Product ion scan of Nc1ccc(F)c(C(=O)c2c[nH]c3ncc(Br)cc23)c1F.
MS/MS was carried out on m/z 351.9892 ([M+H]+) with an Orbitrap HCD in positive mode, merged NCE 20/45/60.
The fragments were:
LARGE (>30%): 351.9882 156.0254 126.0349. MEDIUM (5-30%): 222.9502 146.0411 145.0396. SMALL (<5%): 113.0271 108.0243 101.0198.
